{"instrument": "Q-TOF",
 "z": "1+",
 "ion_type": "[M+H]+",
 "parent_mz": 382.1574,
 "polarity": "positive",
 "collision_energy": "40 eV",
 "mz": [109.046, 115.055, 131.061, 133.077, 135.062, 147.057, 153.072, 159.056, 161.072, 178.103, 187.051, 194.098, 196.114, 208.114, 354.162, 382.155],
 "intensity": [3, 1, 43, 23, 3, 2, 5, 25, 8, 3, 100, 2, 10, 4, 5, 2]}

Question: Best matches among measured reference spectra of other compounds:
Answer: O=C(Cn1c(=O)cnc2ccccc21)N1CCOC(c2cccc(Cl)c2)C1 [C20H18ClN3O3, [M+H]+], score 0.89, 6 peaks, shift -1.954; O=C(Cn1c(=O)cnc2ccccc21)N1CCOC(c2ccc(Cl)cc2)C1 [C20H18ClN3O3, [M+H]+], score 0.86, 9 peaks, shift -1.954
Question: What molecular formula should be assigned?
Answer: C21H20FN3O3
Question: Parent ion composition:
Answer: C21H21FN3O3+
Question: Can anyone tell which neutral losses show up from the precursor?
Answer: CO (carbon monoxide) to 354.162
Question: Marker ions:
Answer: 109.046 = fluorobenzyl
Question: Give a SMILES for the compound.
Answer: CC1C(c2cccc(F)c2)OCCN1C(=O)Cn1c(=O)cnc2ccccc21
